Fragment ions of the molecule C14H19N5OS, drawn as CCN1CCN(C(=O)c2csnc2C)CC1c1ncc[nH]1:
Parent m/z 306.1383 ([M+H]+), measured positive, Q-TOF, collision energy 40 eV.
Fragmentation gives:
DOMINANT, >30%:
112.100 [C6H12N2+] 126.001 [C5H4NOS+]
INTERMEDIATE, 5-30%:
69.046 [C3H5N2+] 97.077 [C5H9N2+] 111.092 [C6H11N2+] 238.102 [C11H16N3OS+]
MINOR, <5%:
84.975
CCS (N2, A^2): 168.7
